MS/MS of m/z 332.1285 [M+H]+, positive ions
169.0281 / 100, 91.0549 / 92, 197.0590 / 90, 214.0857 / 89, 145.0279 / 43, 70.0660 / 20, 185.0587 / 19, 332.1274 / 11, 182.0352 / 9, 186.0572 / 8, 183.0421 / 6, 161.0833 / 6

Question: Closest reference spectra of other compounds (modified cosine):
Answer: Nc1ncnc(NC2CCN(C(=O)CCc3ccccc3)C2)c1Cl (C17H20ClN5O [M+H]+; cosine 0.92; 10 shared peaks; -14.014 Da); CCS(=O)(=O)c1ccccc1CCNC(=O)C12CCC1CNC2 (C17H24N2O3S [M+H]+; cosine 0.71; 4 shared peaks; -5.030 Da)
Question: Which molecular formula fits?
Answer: C16H18ClN5O
Question: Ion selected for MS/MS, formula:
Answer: C16H19ClN5O+
Question: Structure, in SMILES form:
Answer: Nc1ncnc(NC2CCN(C(=O)Cc3ccccc3)C2)c1Cl
Question: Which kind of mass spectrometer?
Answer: Bruker timsTOF Pro 2
Question: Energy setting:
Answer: 40 eV
Question: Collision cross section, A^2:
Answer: 172.9
